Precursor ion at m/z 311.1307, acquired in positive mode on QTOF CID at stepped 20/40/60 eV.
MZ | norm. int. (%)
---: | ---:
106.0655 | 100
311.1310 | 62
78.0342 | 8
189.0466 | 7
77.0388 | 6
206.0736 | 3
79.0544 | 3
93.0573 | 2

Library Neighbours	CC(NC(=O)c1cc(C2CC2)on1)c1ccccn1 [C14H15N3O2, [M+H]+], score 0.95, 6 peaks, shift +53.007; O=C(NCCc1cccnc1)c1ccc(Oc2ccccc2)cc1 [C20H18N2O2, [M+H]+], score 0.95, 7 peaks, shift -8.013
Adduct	[M+H]+
Neutral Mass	310.1230
Formula	C17H15FN4O
Diagnostic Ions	77.0388 = phenyl
Smiles	[nH]1cc(C(=O)NCCc2cccnc2)c(-c2ccccc2F)n1
